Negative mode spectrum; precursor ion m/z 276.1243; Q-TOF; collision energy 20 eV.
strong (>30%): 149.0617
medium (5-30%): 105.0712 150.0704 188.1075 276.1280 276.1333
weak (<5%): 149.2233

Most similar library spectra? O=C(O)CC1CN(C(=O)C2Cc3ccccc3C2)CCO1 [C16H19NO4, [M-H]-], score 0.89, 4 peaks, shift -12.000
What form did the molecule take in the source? [M-H]-
Candidate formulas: C15H19NO4 (+0.6 ppm), C10H19F4NO3 (+5.3 ppm), C13H24FNS2 (-6.7 ppm), C13H18F3NO2 (+9.4 ppm); 15 CHNOPSFCl formulas within 10 ppm
Formula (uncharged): C15H19NO4
Key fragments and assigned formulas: 105.0712 C8H9-
Sum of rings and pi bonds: 7
Assigned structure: Cc1ccc(C)c(C(=O)N2CCOC(CC(=O)O)C2)c1
